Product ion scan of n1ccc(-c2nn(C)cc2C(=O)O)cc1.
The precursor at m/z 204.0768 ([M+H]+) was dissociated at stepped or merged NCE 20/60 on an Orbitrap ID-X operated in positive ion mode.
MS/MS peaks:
strong (>30%): 204.0767
medium (5-30%): 105.0446 117.0572 130.0650 160.0868 186.0661
weak (<5%): 90.0462 95.0490 103.0541 104.0493 131.0728
